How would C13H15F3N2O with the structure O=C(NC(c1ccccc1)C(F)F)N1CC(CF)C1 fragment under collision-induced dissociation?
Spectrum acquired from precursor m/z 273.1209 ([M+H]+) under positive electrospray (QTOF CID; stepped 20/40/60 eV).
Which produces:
strong (>30%): 90.072 91.055 116.051 273.121
medium (5-30%): 73.045 141.051 253.115
weak (<5%): 74.004
CCS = 157.1
